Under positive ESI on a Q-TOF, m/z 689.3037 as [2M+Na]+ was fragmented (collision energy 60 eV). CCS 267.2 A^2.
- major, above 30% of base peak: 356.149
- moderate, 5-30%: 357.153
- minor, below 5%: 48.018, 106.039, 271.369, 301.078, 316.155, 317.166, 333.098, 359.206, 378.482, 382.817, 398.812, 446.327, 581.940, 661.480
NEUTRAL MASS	333.1576
FORMULA	C18H23NO5
FRAGMENTS	316.155 C18H22NO4+
SMILES	O=C(O)CC1(NC(=O)c2ccc(C3CCOCC3)cc2)CCOC1
